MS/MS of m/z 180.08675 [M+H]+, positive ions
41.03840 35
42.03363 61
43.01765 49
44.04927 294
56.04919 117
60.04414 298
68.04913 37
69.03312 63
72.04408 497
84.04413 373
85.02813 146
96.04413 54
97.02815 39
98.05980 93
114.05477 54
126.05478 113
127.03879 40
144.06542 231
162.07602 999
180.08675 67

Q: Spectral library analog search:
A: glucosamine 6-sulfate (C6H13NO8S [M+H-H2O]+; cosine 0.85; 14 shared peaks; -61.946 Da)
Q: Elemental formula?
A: C6H13NO5
Q: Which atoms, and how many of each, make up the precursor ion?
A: C6H14NO5+
Q: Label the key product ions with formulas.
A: 162.07602 C6H12NO4+, 144.06542 C6H10NO3+, 85.02813 C4H5O2+, 84.04413 C4H6NO+, 72.04408 C3H6NO+, 60.04414 C2H6NO+, 56.04919 C3H6N+, 44.04927 C2H6N+
Q: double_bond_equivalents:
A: 1
Q: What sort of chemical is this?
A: Carbohydrates and carbohydrate conjugates
Q: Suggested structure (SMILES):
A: NC(C=O)C(O)C(O)C(O)CO
Q: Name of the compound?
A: (2R,3R,4S,5R)-2-amino-3,4,5,6-tetrahydroxyhexanal
Q: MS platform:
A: Orbitrap ID-X
Q: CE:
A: merged NCE 15/20/60
